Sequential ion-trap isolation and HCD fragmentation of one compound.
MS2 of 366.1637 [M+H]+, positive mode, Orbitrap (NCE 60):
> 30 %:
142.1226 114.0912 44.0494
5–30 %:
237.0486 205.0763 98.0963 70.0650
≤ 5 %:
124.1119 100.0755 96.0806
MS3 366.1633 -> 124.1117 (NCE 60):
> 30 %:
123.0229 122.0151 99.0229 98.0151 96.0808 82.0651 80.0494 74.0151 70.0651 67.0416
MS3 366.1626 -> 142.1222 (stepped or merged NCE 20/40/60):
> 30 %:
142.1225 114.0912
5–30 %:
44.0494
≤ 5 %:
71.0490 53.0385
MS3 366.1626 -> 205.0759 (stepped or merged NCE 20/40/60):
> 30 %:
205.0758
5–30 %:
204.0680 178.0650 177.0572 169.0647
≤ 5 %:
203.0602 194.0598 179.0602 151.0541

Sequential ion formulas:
C21H24N3OS+ -(C13H10N2OS)-> C8H14N+
C21H24N3OS+ -(C13H8N2S)-> C8H16NO+
C21H24N3OS+ -(C7H15NOS)-> C14H9N2+
formula: C21H23N3OS
name: periciazine
smiles: N#Cc1ccc2c(c1)N(CCCN1CCC(O)CC1)c1ccccc1S2
